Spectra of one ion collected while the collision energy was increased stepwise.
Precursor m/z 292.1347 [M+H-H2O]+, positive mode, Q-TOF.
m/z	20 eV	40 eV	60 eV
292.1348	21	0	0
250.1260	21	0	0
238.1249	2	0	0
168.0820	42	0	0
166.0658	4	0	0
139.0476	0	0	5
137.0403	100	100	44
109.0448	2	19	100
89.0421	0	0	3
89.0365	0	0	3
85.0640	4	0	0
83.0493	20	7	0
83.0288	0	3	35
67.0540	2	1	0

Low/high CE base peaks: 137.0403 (C8H6FO+) / 109.0448 (C7H6F+).
Q: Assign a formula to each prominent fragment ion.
250.1260 C14H17FNO2+, 168.0820 C9H11FNO+, 137.0403 C8H6FO+, 109.0448 C7H6F+, 83.0493 C5H7O+
Give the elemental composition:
C16H20FNO4
Propose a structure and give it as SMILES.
Cc1ccc(F)c(C(=O)N(CCC(=O)O)C2CCOCC2)c1
